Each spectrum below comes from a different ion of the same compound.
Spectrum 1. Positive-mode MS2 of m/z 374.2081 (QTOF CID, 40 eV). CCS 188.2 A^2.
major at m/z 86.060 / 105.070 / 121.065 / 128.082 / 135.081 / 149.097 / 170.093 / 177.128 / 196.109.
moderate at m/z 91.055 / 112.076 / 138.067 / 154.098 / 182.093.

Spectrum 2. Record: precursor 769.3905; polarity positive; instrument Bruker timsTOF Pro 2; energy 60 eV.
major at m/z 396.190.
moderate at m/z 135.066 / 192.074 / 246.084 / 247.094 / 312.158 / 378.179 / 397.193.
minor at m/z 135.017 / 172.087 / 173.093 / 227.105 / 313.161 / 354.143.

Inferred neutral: 373.2008 from 374.2081 as [M+H]+; 373.2006 from 769.3905 as [2M+Na]+
What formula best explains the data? C20H27N3O4. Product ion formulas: from the [M+H]+ precursor, 196.109 C9H14N3O2+, 177.128 C12H17O+, 149.097 C10H13O+, 135.081 C9H11O+, 105.070 C8H9+. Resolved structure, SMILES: O(c1cc(C)ccc1C(C)C)C(C)C(=O)N1CCOC(c2noc(C)n2)C1.
